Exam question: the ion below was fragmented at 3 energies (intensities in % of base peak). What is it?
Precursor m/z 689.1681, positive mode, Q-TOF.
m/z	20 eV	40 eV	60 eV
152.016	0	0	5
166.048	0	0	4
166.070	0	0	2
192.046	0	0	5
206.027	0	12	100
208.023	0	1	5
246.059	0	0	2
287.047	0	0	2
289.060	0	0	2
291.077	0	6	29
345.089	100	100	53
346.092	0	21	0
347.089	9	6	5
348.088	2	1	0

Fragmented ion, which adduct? [2M+H]+
Which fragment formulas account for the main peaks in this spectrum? 291.077 C12H14F3N2OS+, 206.027 C10H8NO2S+
Formula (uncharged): C15H15F3N2O2S
Identify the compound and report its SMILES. C=CCN(CC(F)(F)F)C(=O)c1ccc2c(c1)NC(=O)CCS2
